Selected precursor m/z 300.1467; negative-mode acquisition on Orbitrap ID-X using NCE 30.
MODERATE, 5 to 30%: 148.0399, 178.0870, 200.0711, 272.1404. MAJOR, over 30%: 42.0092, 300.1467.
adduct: [M-H]-
neutral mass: 301.1539
candidate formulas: C15H19N5O2 (+0.3 ppm), C12H23ClF3N3 (+2.4 ppm), C10H19F4N5O (+4.7 ppm); 11 CHNOPSFCl formulas within 5 ppm
formula: C15H19N5O2
fragments: 178.0870 C10H12NO2-; 148.0399 C8H6NO2-
smiles: CC(C)Oc1ccc(C(=O)N2CCC(c3nn[nH]n3)C2)cc1
